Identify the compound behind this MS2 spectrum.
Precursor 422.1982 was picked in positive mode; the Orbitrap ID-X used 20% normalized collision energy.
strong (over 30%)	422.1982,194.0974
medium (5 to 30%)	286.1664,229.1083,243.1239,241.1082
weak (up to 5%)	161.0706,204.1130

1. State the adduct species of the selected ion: [M+H]+
2. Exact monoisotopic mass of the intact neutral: 421.1914
3. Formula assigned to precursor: C23H25FN5O2+
4. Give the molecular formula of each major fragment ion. 286.1664 C15H20N5O+; 243.1239 C13H15N4O+; 241.1082 C13H13N4O+; 229.1083 C12H13N4O+; 194.0974 C11H13FNO+
5. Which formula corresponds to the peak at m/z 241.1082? C13H13N4O+
6. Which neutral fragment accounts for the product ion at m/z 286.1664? C8H5FO
7. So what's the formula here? C23H24FN5O2
8. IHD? 14
9. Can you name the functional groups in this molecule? amide; aniline nitrogen; benzene ring; pyridine; aryl fluoride
10. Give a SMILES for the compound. c1cc(CC(=O)N2CCCN(c3ncccc3-c3nc(C4CC4)no3)CC2)ccc1F
11. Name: 1-{4-[3-(3-CYCLOPROPYL-1,2,4-OXADIAZOL-5-YL)PYRIDIN-2-YL]-1,4-DIAZEPAN-1-YL}-2-(4-FLUOROPHENYL)ETHAN-1-ONE
